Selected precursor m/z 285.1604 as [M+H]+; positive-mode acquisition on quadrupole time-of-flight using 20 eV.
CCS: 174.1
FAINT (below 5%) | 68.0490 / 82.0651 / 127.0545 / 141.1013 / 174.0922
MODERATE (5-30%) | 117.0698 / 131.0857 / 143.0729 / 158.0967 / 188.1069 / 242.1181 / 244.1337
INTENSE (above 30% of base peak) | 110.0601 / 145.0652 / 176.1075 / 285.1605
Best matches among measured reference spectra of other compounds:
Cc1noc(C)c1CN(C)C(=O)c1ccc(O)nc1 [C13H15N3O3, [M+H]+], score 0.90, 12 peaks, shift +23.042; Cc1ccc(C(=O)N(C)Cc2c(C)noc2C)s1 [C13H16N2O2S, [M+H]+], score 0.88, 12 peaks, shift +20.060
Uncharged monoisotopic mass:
284.1525
Formula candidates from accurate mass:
C8H22FN6O2P (+1.9 ppm), C17H20N2O2 (+2.3 ppm), C7H18F2N8O2 (+3.7 ppm); 23 CHNOPSFCl formulas within 10 ppm
Suggest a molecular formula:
C17H20N2O2
SMILES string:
Cc1noc(C)c1CN(C)C(=O)C1CC1c1ccccc1
What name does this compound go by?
N-[(3,5-dimethyl-1,2-oxazol-4-yl)methyl]-N-methyl-2-phenylcyclopropane-1-carboxamide
